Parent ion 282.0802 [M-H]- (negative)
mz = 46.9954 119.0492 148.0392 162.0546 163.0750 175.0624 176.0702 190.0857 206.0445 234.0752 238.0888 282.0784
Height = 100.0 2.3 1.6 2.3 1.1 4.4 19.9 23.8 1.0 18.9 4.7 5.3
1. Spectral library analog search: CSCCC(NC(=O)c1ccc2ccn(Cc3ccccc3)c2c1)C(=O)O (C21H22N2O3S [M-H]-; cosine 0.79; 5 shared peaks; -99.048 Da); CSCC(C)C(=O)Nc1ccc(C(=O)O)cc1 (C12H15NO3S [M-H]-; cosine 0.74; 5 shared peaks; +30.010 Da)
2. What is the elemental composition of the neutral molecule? C13H17NO4S
3. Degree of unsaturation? 6
4. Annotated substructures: carboxylic acid; amide; methoxy; thioether; benzene ring
5. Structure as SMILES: COc1ccc(C(=O)NC(CCSC)C(=O)O)cc1
6. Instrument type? Orbitrap ID-X
7. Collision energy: NCE 30%
